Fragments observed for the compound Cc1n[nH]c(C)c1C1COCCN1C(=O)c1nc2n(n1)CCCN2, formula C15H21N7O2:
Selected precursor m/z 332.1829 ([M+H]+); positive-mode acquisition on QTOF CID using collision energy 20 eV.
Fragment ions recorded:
151.0617/0.05 = C6H7N4O+; 194.1039/1.00 = C8H12N5O+; 236.1146/0.37 = C10H14N5O2+; 332.1837/0.12 = C15H22N7O2+
